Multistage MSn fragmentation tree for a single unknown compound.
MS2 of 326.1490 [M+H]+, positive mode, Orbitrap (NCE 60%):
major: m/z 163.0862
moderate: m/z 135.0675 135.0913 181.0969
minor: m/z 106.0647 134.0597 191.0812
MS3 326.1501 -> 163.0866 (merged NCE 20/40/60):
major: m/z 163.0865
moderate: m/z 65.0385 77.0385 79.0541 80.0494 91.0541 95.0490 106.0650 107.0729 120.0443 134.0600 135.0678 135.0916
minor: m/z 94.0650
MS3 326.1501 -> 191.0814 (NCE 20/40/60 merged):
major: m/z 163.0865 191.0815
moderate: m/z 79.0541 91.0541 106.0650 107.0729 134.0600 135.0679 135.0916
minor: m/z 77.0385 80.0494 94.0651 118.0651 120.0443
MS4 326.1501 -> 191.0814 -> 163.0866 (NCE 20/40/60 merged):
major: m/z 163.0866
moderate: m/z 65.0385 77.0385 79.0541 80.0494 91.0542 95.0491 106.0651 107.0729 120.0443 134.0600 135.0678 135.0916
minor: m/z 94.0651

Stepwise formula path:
C18H20N3O3+ -(C9H9NO2)-> C9H11N2O+
C18H20N3O3+ -(C8H9NO)-> C10H11N2O2+ -(CO)-> C9H11N2O+
{"formula": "C18H19N3O3", "smiles": "CC(=O)c1ccc(NC(=O)Cn2nc3c(cc2=O)CCCC3)cc1"}
